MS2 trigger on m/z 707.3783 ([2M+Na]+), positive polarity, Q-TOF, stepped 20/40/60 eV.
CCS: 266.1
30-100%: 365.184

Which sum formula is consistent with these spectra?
C20H26N2O3
Formula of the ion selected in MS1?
C40H52N4NaO6+
